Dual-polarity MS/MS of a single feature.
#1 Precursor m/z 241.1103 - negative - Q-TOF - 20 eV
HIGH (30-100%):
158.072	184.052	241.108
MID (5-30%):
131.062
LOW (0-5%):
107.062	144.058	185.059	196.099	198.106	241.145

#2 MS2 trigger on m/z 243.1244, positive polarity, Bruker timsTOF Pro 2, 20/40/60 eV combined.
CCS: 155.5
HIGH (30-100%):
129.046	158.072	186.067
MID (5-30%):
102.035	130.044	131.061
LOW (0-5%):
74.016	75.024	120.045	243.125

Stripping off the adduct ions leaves 242.1176 from 241.1103 as [M-H]-; 242.1171 from 243.1244 as [M+H]+.
{"formula": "C13H14N4O", "fragments": "from the [M-H]- precursor, 184.052 C10H6N3O-; 158.072 C9H8N3-; 131.062 C8H7N2-", "smiles": "O=C(CNc1cnc2ccccc2n1)NC1CC1"}
